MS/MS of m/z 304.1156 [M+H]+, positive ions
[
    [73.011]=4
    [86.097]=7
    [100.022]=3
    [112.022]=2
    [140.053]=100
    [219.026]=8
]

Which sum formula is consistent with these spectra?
C12H21N3O2S2
Key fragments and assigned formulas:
219.026 C7H11N2O2S2+; 140.053 C7H10NS+; 86.097 C5H12N+
What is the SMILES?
Cc1csc(C(C)(C)NS(=O)(=O)N2CCCC2C)n1
What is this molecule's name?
2-methyl-N-[2-(4-methyl-1,3-thiazol-2-yl)propan-2-yl]pyrrolidine-1-sulfonamide
Which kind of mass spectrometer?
Bruker timsTOF Pro 2
Collision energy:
stepped 20/40/60 eV
Collision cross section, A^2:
165.8
